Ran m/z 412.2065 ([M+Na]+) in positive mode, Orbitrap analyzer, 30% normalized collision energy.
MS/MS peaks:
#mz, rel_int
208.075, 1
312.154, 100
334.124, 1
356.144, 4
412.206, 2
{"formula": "C18H27N7O3", "precursor_ion": "C18H27N7NaO3+", "smiles": "CC(NC(=O)OC(C)(C)C)C(=O)NCc1nnc2ccc(N3CCCC3)nn12"}
